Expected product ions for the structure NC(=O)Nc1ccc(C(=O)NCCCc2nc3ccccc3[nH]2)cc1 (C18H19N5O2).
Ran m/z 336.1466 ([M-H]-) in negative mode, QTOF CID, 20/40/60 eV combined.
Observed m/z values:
92.050 = 5 = C6H6N-;
130.054 = 3 = C8H6N2-;
135.056 = 6 = C7H7N2O-;
157.076 = 8 = C10H9N2-;
174.104 = 19 = C10H12N3-;
293.140 = 100 = C17H17N4O-
